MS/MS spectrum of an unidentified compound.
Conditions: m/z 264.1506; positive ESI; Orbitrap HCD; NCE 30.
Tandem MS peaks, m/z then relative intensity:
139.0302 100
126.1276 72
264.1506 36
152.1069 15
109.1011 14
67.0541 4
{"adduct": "[M+H]+", "formula": "C14H18FN3O", "smiles": "O=C(Nc1ccc(F)nc1)N1CC2CCCC(C2)C1", "name": "N-(6-fluoropyridin-3-yl)-3-azabicyclo[3.3.1]nonane-3-carboxamide"}
